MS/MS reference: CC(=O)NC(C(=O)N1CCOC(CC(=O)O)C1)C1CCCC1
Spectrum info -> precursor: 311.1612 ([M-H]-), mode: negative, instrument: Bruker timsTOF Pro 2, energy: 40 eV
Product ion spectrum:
mz,intensity,formula
94.066,13,C6H8N-
138.092,9,C8H12NO-
142.088,100,C7H12NO2-
144.066,5,C6H10NO3-
166.087,32,C9H12NO2-
181.135,4,C10H17N2O-
184.098,31,C9H14NO3-
185.129,9,C9H17N2O2-
CCS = 175.1
